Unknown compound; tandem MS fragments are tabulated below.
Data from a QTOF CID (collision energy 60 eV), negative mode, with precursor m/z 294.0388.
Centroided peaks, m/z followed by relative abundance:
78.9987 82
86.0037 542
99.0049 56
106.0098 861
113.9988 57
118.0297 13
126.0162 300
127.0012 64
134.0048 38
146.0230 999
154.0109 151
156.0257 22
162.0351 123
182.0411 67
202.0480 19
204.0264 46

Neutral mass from [M-H]-: 294.0388 + 1.0073 = 295.0461 Da.
Elemental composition C14H8F3NO3 (+1.5 ppm, RDBE 10), picked from 61 formulas within 10 ppm.
Observed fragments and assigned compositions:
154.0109 C7H2F2NO-, loss of C7H5FO2
146.0230 C6H3F3N-, loss of C8H4O3
134.0048 C7HFNO-, loss of C7H6F2O2
126.0162 C6H2F2N-, loss of C8H5FO3
106.0098 C6HFN-, loss of C8H6F2O3
Fragment-to-structure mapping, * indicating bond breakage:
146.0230 *Nc1cc(F)c(F)cc1F
Everything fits O=C(O)c1cccc(C(=O)Nc2cc(F)c(F)cc2F)c1, a C14H8F3NO3 molecule.
